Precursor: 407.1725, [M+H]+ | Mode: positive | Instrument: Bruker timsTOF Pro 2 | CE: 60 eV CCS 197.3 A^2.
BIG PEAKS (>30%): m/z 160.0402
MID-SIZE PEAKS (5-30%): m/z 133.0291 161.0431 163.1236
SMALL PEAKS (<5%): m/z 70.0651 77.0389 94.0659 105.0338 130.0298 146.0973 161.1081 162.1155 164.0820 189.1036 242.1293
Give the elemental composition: C22H22N4O4
In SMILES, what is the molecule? c1cccc2c1C(=O)N(CCC(=O)Nc1cc(C(N)=O)ccc1N1CCCC1)C2=O
